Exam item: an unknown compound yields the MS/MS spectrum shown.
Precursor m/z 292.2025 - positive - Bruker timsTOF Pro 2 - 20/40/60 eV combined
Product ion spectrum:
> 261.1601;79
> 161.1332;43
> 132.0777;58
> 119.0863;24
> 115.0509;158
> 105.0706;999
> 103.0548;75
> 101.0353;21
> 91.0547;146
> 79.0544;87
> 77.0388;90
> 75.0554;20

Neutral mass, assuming [M+H]+: 292.2025 - 1.0073 = 291.1952 Da.
Formula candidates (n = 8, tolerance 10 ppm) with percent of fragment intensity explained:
C16H25N3O2 +1.9 ppm, 96%
C13H26FN3O3 -2.0 ppm, 14%
C13H29N3O2S -9.7 ppm, 14%
Assigned: C16H25N3O2; ppm error +1.9; rings + double bonds 6.
Working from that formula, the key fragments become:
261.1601 C15H21N2O2+, loss of methylamine (CH5N)
115.0509 C4H7N2O2+, loss of C12H19N
105.0706 C8H9+, loss of C8H17N3O2
79.0544 C6H7+, loss of C10H19N3O2
77.0388 C6H5+, loss of C10H21N3O2; phenyl
Cleavage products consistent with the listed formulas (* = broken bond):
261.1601 *C(=O)NC(=O)CNC(CC)C(C)(C)c1ccccc1
115.0509 *CC(=O)NC(=O)NC
79.0544 *c1ccccc1
77.0388 *c1ccccc1
The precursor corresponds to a C16H25N3O2 species with structure CCC(NCC(=O)NC(=O)NC)C(C)(C)c1ccccc1.
